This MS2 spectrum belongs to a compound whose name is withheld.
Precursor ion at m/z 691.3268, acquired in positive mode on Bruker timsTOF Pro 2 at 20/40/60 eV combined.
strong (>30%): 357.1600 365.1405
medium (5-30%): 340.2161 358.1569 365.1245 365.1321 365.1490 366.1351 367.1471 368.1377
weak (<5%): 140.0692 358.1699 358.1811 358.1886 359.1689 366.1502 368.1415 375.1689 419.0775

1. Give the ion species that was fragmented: [2M+Na]+
2. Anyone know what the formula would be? C18H23FN2O3
3. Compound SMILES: CC1CN(C(=O)C2CCN(C(=O)c3ccc(F)cc3)CC2)CCO1
4. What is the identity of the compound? 4-[1-(4-fluorobenzoyl)piperidine-4-carbonyl]-2-methylmorpholine
